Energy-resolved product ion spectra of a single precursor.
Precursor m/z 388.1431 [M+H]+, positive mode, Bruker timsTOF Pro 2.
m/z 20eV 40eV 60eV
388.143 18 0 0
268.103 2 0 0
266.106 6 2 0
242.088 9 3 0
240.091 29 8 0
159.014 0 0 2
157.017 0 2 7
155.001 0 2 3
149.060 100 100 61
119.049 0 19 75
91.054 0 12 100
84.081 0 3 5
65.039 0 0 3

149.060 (C9H9O2+) dominates at low energy and 91.054 (C7H7+) at high energy.
Question: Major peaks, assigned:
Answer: 240.091 C11H15ClN3O+, 149.060 C9H9O2+, 119.049 C8H7O+, 91.054 C7H7+
Question: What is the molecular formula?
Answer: C20H22ClN3O3
Question: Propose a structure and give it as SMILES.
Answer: C1CCCCN1C(=O)c1cnc(NC(C)c2ccc3c(c2)OCO3)c(Cl)c1
